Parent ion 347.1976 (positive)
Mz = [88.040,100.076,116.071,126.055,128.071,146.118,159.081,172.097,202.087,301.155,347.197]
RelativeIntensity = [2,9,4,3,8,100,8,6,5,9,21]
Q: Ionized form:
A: [M+H]+
Q: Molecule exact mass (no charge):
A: 346.1893
Q: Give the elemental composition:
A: C19H26N2O4
Q: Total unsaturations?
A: 8
Q: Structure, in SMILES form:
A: CCOCC1CN(C(=O)NCCc2c(C)oc3ccccc23)CCO1
Q: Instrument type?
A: Bruker timsTOF Pro 2
Q: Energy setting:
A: 20 eV
Q: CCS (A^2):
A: 176.0
